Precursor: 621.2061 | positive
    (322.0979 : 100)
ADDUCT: [2M+Na]+
NEUTRAL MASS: 299.1081
FORMULA: C13H15F2N3O3
INSTRUMENT: Bruker timsTOF Pro 2
COLLISION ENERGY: 20/40/60 eV combined
CCS: 233.2
